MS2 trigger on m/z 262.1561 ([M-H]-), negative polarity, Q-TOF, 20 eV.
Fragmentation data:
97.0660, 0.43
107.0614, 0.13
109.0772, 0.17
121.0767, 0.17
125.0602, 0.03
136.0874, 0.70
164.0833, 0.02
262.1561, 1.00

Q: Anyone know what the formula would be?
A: C14H21N3O2
Q: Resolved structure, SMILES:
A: Cc1cc(CNC(=O)C(C)(O)C2CCC2)nc(C)n1
